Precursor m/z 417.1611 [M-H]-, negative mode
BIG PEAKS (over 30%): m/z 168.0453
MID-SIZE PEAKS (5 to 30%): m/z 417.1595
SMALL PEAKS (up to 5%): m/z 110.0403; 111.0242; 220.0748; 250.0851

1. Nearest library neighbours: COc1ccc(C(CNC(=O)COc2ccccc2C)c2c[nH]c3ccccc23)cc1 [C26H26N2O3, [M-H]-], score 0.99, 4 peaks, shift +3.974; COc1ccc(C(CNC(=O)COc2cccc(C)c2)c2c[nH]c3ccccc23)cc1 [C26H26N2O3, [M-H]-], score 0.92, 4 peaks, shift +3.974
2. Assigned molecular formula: C25H23FN2O3
3. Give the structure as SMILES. COc1ccc(C(CNC(=O)COc2ccc(F)cc2)c2c[nH]c3ccccc23)cc1
4. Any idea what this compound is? 2-(4-fluorophenoxy)-N-[2-(1H-indol-3-yl)-2-(4-methoxyphenyl)ethyl]acetamide
5. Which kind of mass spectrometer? Orbitrap ID-X
6. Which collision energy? 20% (normalized)
